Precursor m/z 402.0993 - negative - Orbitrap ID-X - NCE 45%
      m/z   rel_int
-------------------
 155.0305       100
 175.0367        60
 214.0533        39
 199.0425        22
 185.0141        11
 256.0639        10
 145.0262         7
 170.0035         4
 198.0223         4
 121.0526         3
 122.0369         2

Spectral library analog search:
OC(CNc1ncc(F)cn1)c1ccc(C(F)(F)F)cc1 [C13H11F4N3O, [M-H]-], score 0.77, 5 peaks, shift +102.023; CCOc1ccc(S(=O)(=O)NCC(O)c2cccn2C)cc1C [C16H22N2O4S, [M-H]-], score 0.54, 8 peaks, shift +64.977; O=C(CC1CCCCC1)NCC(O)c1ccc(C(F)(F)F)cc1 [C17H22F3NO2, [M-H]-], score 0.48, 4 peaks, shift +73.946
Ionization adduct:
[M-H]-
What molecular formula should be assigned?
C18H20F3NO4S
Label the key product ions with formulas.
256.0639 C11H14NO4S-; 214.0533 C9H12NO3S-; 199.0425 C9H11O3S-
What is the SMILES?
c1(C(F)(F)F)ccc(C(O)CNS(=O)(=O)c2ccc(OCC)c(C)c2)cc1
